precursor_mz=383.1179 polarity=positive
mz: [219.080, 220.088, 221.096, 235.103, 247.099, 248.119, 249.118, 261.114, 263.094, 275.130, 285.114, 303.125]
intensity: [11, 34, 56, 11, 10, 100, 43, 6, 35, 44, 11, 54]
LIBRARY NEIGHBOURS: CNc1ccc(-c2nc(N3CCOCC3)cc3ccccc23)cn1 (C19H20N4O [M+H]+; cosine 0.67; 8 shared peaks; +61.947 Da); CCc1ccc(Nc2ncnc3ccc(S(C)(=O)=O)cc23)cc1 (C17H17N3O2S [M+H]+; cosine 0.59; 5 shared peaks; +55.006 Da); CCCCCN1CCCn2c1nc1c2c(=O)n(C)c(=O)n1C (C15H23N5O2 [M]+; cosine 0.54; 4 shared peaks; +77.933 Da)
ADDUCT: [M+H]+
CANDIDATE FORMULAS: C19H18N4O3S (+1.7 ppm), C17H20F5O2P (-3.9 ppm), C14H26Cl2F2O5 (-5.0 ppm), C19H23FO3S2 (+8.8 ppm); 152 CHNOPSFCl formulas within 10 ppm
FORMULA: C19H18N4O3S
PRECURSOR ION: C19H19N4O3S+
FRAGMENTS: 303.125 C18H15N4O+; 285.114 C18H13N4+; 275.130 C17H15N4+; 263.094 C15H11N4O+; 220.088 C14H10N3+
SMILES: c1(Nc2ncnc3ccc(S(C)(=O)=O)cc23)cccc(N2CCCC2=O)c1
INSTRUMENT: Bruker timsTOF Pro 2
COLLISION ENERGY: 60 eV
CCS: 199.4
